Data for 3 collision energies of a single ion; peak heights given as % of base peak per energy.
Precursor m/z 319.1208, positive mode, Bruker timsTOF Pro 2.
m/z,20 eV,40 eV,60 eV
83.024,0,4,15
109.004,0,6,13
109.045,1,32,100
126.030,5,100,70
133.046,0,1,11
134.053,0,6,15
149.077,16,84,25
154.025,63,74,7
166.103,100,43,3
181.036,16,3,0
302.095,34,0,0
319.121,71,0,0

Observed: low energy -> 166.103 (C10H13FN+) base peak; high energy -> 109.045 (C7H6F+) base peak.
Determine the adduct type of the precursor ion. [M+H]+. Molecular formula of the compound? C15H15FN4O3. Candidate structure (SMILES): CC1c2ccc(F)cc2CCN1C(=O)c1[nH]c(=O)[nH]c(=O)c1N.
